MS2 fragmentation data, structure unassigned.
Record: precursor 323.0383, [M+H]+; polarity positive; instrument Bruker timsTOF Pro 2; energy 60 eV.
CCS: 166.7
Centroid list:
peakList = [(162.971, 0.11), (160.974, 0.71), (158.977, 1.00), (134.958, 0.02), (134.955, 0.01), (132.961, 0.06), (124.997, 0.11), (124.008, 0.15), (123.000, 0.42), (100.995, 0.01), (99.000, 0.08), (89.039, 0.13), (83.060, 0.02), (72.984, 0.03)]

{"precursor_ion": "C12H17Cl2N2O2S+", "fragments": "124.008 C7H5Cl+; 123.000 C7H4Cl+; 89.039 C7H5+", "formula": "C12H16Cl2N2O2S", "rdbe": "5", "smiles": "CS(=O)(=O)NC1CCN(Cc2cc(Cl)ccc2Cl)C1"}
